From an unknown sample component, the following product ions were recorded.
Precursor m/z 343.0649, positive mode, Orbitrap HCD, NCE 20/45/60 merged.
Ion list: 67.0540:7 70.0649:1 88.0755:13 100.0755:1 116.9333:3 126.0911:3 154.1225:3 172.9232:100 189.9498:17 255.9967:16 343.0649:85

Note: [M+H]+ assumed; M = 343.0649 - 1.0073 = 342.0576 Da.
Elemental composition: C14H19BrN2O3, -0.8 ppm, RDBE 6.
With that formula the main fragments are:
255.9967 C10H11BrNO2+, loss of morpholine (C4H9NO)
189.9498 C5H5BrNO2+, loss of C9H15NO
172.9232 C5H2BrO2+, loss of C9H18N2O
154.1225 C9H16NO+, loss of C5H4BrNO2
88.0755 C4H10NO+, loss of C10H10BrNO2
67.0540 C5H7+, loss of C9H13BrN2O3
Annotation: O=C(NCC1(N2CCOCC2)CCC1)c1ccc(Br)o1, C14H19BrN2O3
